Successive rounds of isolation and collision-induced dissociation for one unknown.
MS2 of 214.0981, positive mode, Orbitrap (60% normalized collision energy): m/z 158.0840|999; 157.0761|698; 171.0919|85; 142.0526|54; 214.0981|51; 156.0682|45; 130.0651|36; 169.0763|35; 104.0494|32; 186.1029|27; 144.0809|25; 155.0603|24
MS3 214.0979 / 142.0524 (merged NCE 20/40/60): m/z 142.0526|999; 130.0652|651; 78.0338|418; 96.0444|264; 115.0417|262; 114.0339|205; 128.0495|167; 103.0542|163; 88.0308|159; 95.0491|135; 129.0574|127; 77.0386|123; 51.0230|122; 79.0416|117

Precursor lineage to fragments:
C12H12N3O+, minus C3H6NO gives C9H6N2+
- Which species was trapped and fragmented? [M+H]+
- What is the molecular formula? C12H11N3O
- What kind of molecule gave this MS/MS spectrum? Organoheterocyclic compounds / Pyrrolopyridines
- Report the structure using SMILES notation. O=C1NCCc2[nH]c(-c3ccncc3)cc21
